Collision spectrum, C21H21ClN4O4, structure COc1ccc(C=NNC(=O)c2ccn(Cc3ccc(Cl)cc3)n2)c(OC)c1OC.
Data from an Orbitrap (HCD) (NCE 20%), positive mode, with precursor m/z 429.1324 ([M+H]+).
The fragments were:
mz,intensity
429.1330,100
237.0428,13
236.0588,6
219.0321,6
194.0812,8
125.0151,10
